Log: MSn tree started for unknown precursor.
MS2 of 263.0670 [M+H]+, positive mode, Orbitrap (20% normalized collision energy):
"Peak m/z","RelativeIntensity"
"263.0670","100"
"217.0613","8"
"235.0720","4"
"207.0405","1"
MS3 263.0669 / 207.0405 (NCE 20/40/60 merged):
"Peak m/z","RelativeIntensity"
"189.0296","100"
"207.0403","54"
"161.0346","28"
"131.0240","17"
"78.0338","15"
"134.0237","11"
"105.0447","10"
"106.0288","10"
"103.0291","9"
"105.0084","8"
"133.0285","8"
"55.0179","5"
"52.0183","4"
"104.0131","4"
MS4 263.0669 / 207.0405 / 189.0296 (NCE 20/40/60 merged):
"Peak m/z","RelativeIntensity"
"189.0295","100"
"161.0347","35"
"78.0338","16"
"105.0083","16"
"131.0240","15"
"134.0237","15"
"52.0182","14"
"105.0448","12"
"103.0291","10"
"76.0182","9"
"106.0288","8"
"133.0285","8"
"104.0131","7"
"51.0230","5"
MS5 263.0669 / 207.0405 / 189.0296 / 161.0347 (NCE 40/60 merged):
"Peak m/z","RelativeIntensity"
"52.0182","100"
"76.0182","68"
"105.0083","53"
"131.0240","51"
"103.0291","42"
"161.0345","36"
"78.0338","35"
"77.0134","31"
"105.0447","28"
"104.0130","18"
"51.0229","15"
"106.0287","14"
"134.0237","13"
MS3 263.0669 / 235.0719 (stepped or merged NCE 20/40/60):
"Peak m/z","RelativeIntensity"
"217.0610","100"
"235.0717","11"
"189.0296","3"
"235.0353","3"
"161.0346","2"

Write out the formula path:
C12H11N2O5+, minus C3H4O gives C9H7N2O4+, minus H2O gives C9H5N2O3+, minus CO gives C8H5N2O2+
C12H11N2O5+, minus CO gives C11H11N2O4+
Formula	C12H10N2O5
Class	Diazanaphthalenes / Benzodiazines
Name	cinoxacin
Smiles	CCn1nc(C(=O)O)c(=O)c2cc3c(cc21)OCO3
